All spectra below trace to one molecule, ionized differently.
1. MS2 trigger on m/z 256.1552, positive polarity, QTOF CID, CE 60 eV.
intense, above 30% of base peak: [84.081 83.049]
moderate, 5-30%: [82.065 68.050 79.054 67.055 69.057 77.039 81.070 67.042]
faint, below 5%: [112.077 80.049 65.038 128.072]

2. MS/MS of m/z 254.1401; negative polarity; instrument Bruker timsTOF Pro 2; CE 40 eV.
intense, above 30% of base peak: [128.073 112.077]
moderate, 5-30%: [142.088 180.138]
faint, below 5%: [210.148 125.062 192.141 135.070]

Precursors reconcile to 255.1479 from 256.1552 as [M+H]+, 255.1474 from 254.1401 as [M-H]-.
Formula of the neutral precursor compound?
C13H21NO4
Q: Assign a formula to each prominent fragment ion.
from the [M+H]+ precursor, 84.081 C5H10N+; 83.049 C5H7O+; 82.065 C5H8N+; 79.054 C6H7+; 68.050 C4H6N+
Which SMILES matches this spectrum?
CC1(C(=O)O)CCN(C(=O)CC2CCOCC2)C1
